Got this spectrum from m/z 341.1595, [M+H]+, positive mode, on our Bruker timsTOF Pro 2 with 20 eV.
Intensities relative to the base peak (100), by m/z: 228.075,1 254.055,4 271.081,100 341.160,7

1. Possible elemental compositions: C15H24ClF3N2O (-2.1 ppm), C16H19F3N4O (+3.3 ppm), C14H24N6S2 (+5.4 ppm), C21H24O2S (+7.4 ppm); 50 CHNOPSFCl formulas within 10 ppm
2. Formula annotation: C16H19F3N4O
3. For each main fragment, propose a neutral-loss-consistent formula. 271.081 C11H10F3N4O+, 254.055 C11H7F3N3O+
4. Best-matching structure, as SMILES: CCC(C)(C)NC(=O)c1cnn(-c2ccc(C(F)(F)F)cn2)c1C
